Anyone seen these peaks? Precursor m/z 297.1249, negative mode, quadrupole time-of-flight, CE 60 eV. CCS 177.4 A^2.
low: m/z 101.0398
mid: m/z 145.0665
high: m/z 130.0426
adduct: [M-H]-
neutral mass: 298.1317
candidate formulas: C8H20FN6O3P (+1.1 ppm), C17H18N2O3 (+1.5 ppm), C11H24Cl2N4O (-1.8 ppm), C16H23ClO3 (-4.7 ppm); 34 CHNOPSFCl formulas within 10 ppm
formula: C17H18N2O3
fragments: 145.0665 C10H9O-, 130.0426 C9H6O-
groups: amide; benzene ring; furan
name: N-[(2,4-dimethyl-1,3-oxazol-5-yl)methyl]-5-ethyl-1-benzofuran-3-carboxamide
smiles: CCc1ccc2occ(C(=O)NCc3oc(C)nc3C)c2c1
